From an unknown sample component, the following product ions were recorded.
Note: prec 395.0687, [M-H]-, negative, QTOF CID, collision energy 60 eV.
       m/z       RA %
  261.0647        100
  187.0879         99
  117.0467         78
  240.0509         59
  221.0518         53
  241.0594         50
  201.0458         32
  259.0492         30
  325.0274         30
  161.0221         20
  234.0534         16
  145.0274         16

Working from [M-H]-: M = 395.0687 + 1.0073 = 396.0760 Da.
Mass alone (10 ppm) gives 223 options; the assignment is C18H15F3N2O3S, error +1.1 ppm, RDBE 11.
Peak-by-peak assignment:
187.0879 C11H11N2O-, loss of C7H3F3O2S
145.0274 C7H4F3-, loss of C11H10N2O3S
Conclusion: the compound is Cc1nc(-c2cccc(NS(=O)(=O)c3ccc(C(F)(F)F)cc3)c2)oc1C, formula C18H15F3N2O3S.
